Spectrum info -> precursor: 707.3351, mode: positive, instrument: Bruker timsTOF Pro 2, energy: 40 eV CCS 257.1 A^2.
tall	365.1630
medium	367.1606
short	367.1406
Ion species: [2M+Na]+. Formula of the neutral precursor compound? C15H26N4O3S. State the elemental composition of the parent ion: C30H52N8NaO6S2+.
